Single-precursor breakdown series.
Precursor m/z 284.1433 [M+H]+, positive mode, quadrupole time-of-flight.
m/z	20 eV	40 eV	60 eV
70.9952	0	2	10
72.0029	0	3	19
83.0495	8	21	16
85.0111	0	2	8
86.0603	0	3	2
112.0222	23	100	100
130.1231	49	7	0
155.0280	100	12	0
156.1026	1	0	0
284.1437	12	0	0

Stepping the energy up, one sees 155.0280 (C6H7N2OS+) lose its lead to 112.0222 (C5H6NS+).
1. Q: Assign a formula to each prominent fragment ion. 155.0280 C6H7N2OS+; 130.1231 C7H16NO+; 112.0222 C5H6NS+; 83.0495 C5H7O+
2. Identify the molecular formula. C13H21N3O2S
3. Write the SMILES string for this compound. CCN(CC1CCOC1)C(=O)NCc1nc(C)cs1
4. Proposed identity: 3-ethyl-1-[(4-methyl-1,3-thiazol-2-yl)methyl]-3-[(oxolan-3-yl)methyl]urea
